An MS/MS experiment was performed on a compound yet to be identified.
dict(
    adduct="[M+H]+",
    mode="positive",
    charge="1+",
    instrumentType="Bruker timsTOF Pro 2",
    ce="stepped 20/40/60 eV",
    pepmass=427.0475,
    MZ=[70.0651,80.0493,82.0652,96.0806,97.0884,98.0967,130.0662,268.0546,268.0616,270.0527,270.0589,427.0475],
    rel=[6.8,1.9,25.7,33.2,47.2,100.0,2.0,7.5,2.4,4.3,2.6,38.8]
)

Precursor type [M+H]+; M(neutral) = 427.0475 - 1.0073 = 426.0402 Da.
Allowing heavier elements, C18H20BrFN2O2S fits at -2.5 ppm (RDBE 9).
Identify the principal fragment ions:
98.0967 C6H12N+, loss of C12H9BrFNO2S
97.0884 C6H11N+, loss of C12H10BrFNO2S
96.0806 C6H10N+, loss of C12H11BrFNO2S
82.0652 C5H8N+, loss of C13H13BrFNO2S
70.0651 C4H8N+, loss of C14H13BrFNO2S
Rough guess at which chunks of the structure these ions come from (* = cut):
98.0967 *C1CCN(C)CC1
97.0884 *C1CCN(C)CC1
96.0806 *C1CCN(C)CC1
82.0652 *C1CCN(*)CC1
Our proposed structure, CN1CCC(N(c2ccc(Br)cc2)S(=O)(=O)c2cccc(F)c2)CC1, matches the formula C18H20BrFN2O2S.
